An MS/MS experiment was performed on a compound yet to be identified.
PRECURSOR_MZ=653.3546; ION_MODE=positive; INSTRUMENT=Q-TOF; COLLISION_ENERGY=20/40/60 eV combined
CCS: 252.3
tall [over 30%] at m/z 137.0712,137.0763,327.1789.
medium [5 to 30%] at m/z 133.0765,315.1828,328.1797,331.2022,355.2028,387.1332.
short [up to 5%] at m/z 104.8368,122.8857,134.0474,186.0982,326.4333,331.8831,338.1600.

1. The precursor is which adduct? [2M+H]+
2. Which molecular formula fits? C18H22N4O2
3. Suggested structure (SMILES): CCc1nn(C)cc1C(=O)NC1CCC(=O)NC1c1ccccc1
